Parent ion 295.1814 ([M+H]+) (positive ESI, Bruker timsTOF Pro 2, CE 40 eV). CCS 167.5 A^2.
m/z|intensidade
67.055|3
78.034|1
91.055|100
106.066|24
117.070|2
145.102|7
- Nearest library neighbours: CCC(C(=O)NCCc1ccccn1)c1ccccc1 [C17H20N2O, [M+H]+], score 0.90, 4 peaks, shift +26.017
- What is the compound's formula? C19H22N2O
- MS2 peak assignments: 145.102 C11H13+, 106.066 C7H8N+, 91.055 C7H7+
- Molecular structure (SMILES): O=C(NCCc1ccccn1)C1(Cc2ccccc2)CCC1
